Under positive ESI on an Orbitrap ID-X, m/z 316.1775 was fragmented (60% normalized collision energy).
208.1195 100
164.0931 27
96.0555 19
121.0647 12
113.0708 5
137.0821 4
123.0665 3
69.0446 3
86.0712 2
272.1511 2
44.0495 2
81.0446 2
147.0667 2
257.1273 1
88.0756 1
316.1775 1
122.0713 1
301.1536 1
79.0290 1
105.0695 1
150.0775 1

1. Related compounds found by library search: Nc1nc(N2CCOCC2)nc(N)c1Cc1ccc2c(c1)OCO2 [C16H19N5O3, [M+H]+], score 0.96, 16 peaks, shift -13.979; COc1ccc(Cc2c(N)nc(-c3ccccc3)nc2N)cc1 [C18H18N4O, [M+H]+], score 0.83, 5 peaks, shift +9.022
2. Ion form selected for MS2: [M+H]+
3. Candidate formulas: C10H27Cl2N7 (-0.9 ppm), C16H21N5O2 (+2.2 ppm), C14H26N3O3P (-3.0 ppm), C16H29NOS2 (+3.7 ppm); 11 CHNOPSFCl formulas within 5 ppm
4. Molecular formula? C16H21N5O2
5. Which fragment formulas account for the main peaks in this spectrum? 208.1195 C9H14N5O+; 164.0931 C7H10N5+; 123.0665 C5H7N4+; 121.0647 C8H9O+
6. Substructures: methoxy; benzene ring; morpholine; pyrimidine
7. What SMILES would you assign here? c1(OC)ccc(Cc2c(N)nc(N3CCOCC3)nc2N)cc1
